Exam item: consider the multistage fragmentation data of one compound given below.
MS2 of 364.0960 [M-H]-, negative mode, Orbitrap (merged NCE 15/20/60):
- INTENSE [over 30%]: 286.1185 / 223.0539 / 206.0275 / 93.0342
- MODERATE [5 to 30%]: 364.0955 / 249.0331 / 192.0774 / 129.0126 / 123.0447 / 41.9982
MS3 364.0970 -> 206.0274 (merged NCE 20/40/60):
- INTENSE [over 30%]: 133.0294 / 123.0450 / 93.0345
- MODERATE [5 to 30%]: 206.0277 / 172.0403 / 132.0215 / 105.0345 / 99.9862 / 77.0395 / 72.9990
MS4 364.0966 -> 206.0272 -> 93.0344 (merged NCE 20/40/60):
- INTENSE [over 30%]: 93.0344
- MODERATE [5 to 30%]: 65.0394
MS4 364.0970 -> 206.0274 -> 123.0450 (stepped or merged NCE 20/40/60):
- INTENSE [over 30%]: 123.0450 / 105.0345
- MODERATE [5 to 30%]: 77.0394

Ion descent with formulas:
C16H18N3O5S- -(C6H10N2O3)-> C10H8NO2S- -(C4H3NOS)-> C6H5O-
Formula: C16H19N3O5S
Class: Lactams / Beta lactams
Smiles: CC1(C)SC2C(NC(=O)C(N)c3ccc(O)cc3)C(=O)N2C1C(=O)O
Name: amoxicillin
